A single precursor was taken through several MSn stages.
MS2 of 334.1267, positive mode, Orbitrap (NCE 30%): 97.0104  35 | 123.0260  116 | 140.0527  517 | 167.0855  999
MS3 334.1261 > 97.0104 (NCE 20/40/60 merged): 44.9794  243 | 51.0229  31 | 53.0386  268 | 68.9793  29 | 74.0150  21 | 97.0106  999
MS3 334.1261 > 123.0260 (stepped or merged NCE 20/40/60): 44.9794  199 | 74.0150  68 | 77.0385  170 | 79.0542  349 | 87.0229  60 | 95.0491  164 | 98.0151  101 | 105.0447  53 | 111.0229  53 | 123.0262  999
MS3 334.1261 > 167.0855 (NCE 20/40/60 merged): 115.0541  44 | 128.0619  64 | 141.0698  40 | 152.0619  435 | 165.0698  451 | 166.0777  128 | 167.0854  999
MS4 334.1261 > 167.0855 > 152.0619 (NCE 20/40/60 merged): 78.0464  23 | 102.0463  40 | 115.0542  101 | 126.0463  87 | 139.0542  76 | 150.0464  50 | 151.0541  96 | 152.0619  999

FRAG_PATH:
C21H20NOS+ -(C16H15NO)-> C5H5S+
C21H20NOS+ -(C14H13NO)-> C7H7S+
C21H20NOS+ -(C8H9NOS)-> C13H11+ -(CH3)-> C12H8+
How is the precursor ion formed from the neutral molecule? [M+H-H2O]+. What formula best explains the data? C21H21NO2S. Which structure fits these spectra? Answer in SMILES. c1cccc(C(C(=O)NCC(O)c2sccc2C)c2ccccc2)c1.
